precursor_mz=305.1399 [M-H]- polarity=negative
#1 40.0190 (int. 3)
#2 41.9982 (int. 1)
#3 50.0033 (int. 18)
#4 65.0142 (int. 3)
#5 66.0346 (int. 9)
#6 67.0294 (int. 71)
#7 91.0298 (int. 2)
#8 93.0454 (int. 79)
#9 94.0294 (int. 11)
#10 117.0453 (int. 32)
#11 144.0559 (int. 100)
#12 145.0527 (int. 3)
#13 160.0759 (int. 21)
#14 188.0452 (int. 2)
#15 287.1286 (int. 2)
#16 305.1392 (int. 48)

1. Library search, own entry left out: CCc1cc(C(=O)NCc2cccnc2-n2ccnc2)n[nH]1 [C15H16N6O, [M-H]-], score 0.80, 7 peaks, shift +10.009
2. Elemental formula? C18H18N4O
3. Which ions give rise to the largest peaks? 160.0759 C10H10NO-; 144.0559 C8H6N3-; 93.0454 C5H5N2-; 67.0294 C3H3N2-; 50.0033 C3N-
4. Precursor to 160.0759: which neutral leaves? C8H7N3
5. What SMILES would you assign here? Cc1cc(C)cc(C)c1NC(=O)c1ccc(-n2cccn2)nc1
6. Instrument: Orbitrap ID-X, MSn scans merged into one pseudo-MS2
7. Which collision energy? stepped or merged NCE 20/30/40/60
